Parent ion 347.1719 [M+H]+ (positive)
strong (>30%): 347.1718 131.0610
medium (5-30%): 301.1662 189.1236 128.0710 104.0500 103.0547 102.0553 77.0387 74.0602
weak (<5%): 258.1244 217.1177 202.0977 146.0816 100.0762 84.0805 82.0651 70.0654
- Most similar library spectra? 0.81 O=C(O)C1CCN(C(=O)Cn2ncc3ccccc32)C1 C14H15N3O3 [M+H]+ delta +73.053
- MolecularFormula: C17H22N4O4
- List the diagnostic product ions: 100.0762 = methylene-morpholinium; 77.0387 = phenyl
- Structural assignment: CN(CC(=O)O)CC1CN(C(=O)Cn2ncc3ccccc32)CCO1
- Instrument: Bruker timsTOF Pro 2
- Energy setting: 20/40/60 eV combined
- CCS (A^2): 173.8
